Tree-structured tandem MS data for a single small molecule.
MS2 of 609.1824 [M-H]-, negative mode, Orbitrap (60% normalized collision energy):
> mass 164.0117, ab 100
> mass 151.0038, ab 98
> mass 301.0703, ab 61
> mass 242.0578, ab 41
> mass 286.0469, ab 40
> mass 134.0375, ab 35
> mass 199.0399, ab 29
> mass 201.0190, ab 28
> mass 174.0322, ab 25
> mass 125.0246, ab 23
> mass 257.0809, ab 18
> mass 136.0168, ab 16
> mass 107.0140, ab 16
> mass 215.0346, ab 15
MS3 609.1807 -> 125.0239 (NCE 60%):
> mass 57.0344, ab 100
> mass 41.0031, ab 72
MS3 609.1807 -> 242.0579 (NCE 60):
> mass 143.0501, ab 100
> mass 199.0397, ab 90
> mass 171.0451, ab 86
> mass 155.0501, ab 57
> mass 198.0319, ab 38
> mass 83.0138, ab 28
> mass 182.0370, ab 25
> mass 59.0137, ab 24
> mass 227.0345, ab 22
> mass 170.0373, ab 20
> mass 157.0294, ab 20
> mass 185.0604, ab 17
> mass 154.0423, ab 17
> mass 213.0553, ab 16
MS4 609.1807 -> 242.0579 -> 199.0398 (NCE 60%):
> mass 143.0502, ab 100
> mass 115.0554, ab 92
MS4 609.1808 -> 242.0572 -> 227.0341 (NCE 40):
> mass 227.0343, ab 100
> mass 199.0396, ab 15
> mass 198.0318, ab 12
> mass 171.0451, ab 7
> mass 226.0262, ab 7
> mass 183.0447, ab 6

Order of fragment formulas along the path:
C28H33O15- -(C22H28O12)-> C6H5O3-
C28H33O15- -(C14H23O11)-> C14H10O4- -(C2H3O)-> C12H7O3-
C28H33O15- -(C14H23O11)-> C14H10O4- -(CH3)-> C13H7O4-
{"formula": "C28H34O15", "class": "Flavonoid glycosides", "smiles": "COc1ccc(C2CC(=O)c3c(O)cc(OC4OC(CO)C(O)C(O)C4OC4OC(C)C(O)C(O)C4O)cc3O2)cc1O", "name": "Neohesperidin"}
